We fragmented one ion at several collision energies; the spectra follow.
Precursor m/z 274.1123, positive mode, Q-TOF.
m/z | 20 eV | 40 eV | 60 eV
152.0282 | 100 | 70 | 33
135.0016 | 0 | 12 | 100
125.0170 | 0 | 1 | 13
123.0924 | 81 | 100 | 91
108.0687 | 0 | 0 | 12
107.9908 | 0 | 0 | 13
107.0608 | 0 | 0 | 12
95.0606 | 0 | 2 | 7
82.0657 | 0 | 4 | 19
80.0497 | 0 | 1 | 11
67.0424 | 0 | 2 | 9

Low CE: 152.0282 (C6H6N3S+) most intense. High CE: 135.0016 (C6H3N2S+) most intense.
ADDUCT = [M+H]+
FRAGMENTS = 152.0282 C6H6N3S+, 135.0016 C6H3N2S+, 123.0924 C7H11N2+, 108.0687 C6H8N2+, 107.0608 C6H7N2+, 80.0497 C5H6N+
FORMULA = C13H15N5S
SMILES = Cc1c(C(C)Nc2ncnc3sccc23)cnn1C
